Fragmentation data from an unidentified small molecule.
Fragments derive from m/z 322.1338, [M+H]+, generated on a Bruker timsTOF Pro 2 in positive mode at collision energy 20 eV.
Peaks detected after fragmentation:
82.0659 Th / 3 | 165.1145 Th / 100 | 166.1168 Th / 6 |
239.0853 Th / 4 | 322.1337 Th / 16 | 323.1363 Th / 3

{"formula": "C14H19N5O2S", "smiles": "CCOC(=O)c1csc(C2CCCN2Cc2ncnn2C)n1", "name": "ethyl 2-{1-[(1-methyl-1H-1,2,4-triazol-5-yl)methyl]pyrrolidin-2-yl}-1,3-thiazole-4-carboxylate"}
